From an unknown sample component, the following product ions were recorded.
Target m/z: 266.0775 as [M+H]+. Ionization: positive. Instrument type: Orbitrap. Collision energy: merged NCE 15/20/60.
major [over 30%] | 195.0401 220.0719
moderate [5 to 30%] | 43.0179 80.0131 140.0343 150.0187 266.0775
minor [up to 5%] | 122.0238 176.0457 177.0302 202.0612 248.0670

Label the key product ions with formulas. 248.0670 C11H10N3O4+; 220.0719 C10H10N3O3+; 177.0302 C8H5N2O3+; 80.0131 C4H2NO+; 43.0179 C2H3O+. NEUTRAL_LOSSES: H2O (water) to 248.0670, CH2O2 (formic acid (or H2O + CO)) to 220.0719. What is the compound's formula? C11H11N3O5. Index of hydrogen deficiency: 8. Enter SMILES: Cc1oc2nc[nH]c(=O)c2c1C(=O)NC(C)C(=O)O.
